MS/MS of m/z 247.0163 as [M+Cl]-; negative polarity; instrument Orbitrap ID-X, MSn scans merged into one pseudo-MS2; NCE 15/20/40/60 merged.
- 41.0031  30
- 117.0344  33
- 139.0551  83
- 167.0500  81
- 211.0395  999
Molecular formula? C13H8O3
Key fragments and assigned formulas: 211.0395 C13H7O3-, 167.0500 C12H7O-
Which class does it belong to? Phenylpropanoids and polyketides / Coumarins and derivatives
NP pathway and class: Shikimates and Phenylpropanoids; Coumarins; Simple coumarins
Identify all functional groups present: phenol, benzene ring
SMILES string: O=c1oc2cc(O)ccc2c2ccccc12
Exam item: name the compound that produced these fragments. urolithin B
